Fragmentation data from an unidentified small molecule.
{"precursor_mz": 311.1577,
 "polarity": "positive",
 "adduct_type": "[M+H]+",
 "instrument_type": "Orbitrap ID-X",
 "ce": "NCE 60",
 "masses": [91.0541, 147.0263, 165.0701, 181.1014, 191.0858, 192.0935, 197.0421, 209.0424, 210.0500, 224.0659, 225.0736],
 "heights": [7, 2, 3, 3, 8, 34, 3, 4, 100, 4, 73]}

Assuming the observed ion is [M+H]+, M is 311.1577 - 1.0073 = 310.1504 Da.
Formula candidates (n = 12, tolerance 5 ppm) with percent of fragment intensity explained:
C13H21F3N2O3 0.0 ppm, 77%
C19H22N2S +0.2 ppm, 100%
C11H18N8O3 +0.8 ppm, 80%
C9H20F2N8S +1.5 ppm, 54%
Second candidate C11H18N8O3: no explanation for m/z 192.0935. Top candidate C19H22N2S: C15H12+.
Top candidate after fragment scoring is C19H22N2S at +0.2 ppm with RDBE 10.
Interpreting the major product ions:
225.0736 C15H13S+, loss of C4H10N2
224.0659 C15H12S+, loss of C4H11N2
210.0500 C14H10S+, loss of C5H13N2
209.0424 C14H9S+, loss of C5H14N2
197.0421 C13H9S+, loss of C6H14N2
192.0935 C15H12+, loss of C4H11N2S
191.0858 C15H11+, loss of C4H12N2S
91.0541 C7H7+, loss of C12H16N2S; benzyl/tropylium
Substructures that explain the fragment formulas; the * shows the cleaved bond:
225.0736 *C1Cc2ccccc2Sc2c(C)cccc21
224.0659 *C1Cc2ccccc2Sc2c(C)cccc21
210.0500 *c1cccc2c1Sc1ccccc1CC2*
209.0424 *c1cccc2c1Sc1ccccc1CC2*
Result: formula C19H22N2S, SMILES Cc1cccc2c1Sc1ccccc1CC2N1CCNCC1
